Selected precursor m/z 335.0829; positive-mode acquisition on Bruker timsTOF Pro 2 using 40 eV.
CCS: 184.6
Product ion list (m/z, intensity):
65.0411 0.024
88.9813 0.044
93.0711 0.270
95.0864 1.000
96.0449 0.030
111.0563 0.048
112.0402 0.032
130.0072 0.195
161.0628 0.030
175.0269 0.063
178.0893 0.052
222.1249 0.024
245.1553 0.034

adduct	[M+H]+
fragments	178.0893 C7H16NO2S+, 175.0269 C6H8ClN2O2+, 111.0563 C5H7N2O+, 95.0864 C7H11+, 93.0711 C7H9+
formula	C13H19ClN2O4S
rdbe	5
smiles	Cc1noc(Cl)c1CC(=O)NC1CCS(=O)(=O)C(C)(C)C1
